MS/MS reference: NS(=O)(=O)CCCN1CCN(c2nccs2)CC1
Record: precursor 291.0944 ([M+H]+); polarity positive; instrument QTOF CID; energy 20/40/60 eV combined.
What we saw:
82.065   3% [C5H8N+], 84.081   4% [C5H10N+], 100.022   7% [C4H6NS+], 101.018   4% [C3H5N2S+], 122.027   9% [C3H8NO2S+], 127.033   41% [C5H7N2S+], 148.043   9% [C5H10NO2S+], 153.048   10% [C7H9N2S+]
165.070   7% [C5H13N2O2S+], 182.074   4% [C8H12N3S+], 191.085   4% [C7H15N2O2S+], 291.095   100% [C10H19N4O2S2+]
